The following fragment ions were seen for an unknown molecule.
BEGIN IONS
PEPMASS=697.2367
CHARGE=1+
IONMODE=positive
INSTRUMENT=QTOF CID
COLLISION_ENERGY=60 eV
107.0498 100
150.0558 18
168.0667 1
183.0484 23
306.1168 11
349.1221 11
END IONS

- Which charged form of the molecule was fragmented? [2M+H]+
- Exact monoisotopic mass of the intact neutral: 348.1144
- What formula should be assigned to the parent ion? C34H41N4O8S2+
- MS2 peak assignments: 183.0484 C9H11O2S+, 150.0558 C8H8NO2+, 107.0498 C7H7O+
- Give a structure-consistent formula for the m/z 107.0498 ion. C7H7O+
- Elemental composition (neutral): C17H20N2O4S
- How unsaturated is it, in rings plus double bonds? 9
- What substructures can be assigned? amide, sulfone, benzene ring
- Please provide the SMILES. CCS(=O)(=O)c1ccc(CNC(=O)c2coc(CC3CC3)n2)cc1
